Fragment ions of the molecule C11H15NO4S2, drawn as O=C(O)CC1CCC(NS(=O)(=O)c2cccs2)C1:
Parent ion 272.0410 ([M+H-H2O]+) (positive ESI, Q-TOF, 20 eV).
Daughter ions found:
+++ > 30 %: 108.0813 [C7H10N+] 146.9576 [C4H3O2S2+] 272.0418 [C11H14NO3S2+] | ++ 5–30 %: 164.9683 | + ≤ 5 %: 98.9908
